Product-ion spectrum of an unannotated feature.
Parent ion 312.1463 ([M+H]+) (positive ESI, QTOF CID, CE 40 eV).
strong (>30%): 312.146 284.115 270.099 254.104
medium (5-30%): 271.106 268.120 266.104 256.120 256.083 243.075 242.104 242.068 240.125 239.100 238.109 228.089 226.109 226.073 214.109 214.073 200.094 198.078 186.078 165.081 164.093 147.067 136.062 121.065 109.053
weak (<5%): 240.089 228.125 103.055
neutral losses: C2H4 (ethylene) to 284.115
formula: C16H17N5O2
smiles: CCn1cnc2c(Nc3ccc4c(c3)OCCCO4)ncnc21
name: N-(3,4-dihydro-2H-1,5-benzodioxepin-7-yl)-9-ethyl-9H-purin-6-amine
